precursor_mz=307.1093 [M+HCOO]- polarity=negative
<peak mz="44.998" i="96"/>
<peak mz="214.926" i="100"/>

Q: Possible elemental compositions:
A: C17H14N2O (+1.8 ppm), C6H17ClF2N6O (-3.6 ppm), C9H18N4O3S (+4.3 ppm); 9 CHNOPSFCl formulas within 5 ppm
Q: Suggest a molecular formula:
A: C17H14N2O
Q: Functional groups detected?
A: amide, benzene ring, pyridine
Q: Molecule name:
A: N-benzylquinoline-6-carboxamide
Q: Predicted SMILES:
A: O=C(NCc1ccccc1)c1ccc2ncccc2c1
Q: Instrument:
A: Orbitrap ID-X
Q: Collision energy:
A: NCE 60
